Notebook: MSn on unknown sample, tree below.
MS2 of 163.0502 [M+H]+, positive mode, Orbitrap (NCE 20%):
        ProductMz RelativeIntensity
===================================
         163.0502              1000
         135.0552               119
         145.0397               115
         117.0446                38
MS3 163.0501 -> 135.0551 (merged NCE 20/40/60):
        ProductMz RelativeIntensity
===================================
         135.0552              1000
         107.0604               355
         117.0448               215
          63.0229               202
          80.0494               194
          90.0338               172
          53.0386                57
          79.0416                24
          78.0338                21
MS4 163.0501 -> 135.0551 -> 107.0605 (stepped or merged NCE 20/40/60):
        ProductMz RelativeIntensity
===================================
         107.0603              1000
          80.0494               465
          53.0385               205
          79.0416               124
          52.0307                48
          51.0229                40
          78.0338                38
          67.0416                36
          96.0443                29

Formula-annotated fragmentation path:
C8H7N2O2+ -(CO)-> C7H7N2O+ -(CO)-> C6H7N2+
Formula	C8H6N2O2
Smiles	O=C(O)c1cc2cccn2cn1
